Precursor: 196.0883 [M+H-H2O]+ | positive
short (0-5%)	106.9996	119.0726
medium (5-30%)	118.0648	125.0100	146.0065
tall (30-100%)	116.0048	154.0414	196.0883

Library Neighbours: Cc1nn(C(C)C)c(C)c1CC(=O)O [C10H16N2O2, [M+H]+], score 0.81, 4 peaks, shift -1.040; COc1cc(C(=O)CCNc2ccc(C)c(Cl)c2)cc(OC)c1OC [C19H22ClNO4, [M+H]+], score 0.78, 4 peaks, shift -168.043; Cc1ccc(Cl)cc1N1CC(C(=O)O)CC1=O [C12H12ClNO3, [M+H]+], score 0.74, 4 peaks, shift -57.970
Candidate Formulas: C9H12FN3O2 (+1.1 ppm), C10H16NO2P (-1.3 ppm), C11H16ClNO (-2.1 ppm), C6H13F2N3O3 (-4.3 ppm)
Formula: C11H16ClNO
Neutral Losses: C3H6 (propene) to 154.0414
Class: Halobenzenes
Smiles: CC(C)NCC(O)c1ccccc1Cl
Name: Clorprenaline
Instrument: Orbitrap ID-X
Collision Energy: NCE 20
